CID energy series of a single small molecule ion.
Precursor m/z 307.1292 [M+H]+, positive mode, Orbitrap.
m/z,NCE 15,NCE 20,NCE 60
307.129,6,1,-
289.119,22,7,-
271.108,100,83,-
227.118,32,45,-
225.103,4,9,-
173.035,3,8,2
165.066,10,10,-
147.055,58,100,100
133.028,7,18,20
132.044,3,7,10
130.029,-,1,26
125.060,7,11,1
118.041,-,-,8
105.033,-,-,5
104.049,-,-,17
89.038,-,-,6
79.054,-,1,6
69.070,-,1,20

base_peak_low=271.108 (C15H15N2O3+); base_peak_high=147.055 (C8H7N2O+)
Chemical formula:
C15H18N2O5
Superclass/class:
Benzene and substituted derivatives / Benzoic acids and derivatives
Resolved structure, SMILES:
O=C(O)CCCCCC(=O)NN=Cc1ccccc1C(=O)O
Exam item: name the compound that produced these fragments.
IDE1
